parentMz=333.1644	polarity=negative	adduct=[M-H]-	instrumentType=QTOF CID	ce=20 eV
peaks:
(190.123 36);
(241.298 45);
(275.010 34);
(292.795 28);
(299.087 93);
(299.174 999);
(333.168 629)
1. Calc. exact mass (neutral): 334.1715
2. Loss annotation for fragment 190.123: C6H9NOS
3. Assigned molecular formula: C18H26N2O2S
4. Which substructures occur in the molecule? amide; thioether; benzene ring
5. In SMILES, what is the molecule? Cc1cccc(C2(CNC(=O)CSCC(N)=O)CCCCC2)c1
